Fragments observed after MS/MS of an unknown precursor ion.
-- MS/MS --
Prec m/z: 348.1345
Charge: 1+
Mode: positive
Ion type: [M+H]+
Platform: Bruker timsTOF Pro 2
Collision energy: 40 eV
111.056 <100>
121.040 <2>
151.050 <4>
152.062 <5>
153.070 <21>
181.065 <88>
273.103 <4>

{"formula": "C20H17N3O3", "smiles": "O=C(CNC(=O)c1ccc(-c2ccccc2)cc1)Nc1cnccc1O"}
